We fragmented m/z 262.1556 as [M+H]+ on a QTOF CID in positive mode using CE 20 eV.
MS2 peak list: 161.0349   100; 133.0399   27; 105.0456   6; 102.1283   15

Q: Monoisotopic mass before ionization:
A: 261.1477
Q: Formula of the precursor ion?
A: C14H20N3O2+
Q: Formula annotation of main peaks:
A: 161.0349 C8H5N2O2+; 133.0399 C7H5N2O+; 105.0456 C6H5N2+; 102.1283 C6H16N+
Q: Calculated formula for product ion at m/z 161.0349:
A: C8H5N2O2+
Q: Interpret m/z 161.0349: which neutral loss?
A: C6H15N
Q: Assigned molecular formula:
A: C14H19N3O2
Q: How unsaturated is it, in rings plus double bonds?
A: 7
Q: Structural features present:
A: amide; nitrile; pyridine
Q: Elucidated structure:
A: O=C(Cn1cc(C#N)ccc1=O)N(C(C)C)C(C)C
Q: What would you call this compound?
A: 2-(5-cyano-2-oxo-1,2-dihydropyridin-1-yl)-N,N-bis(propan-2-yl)acetamide
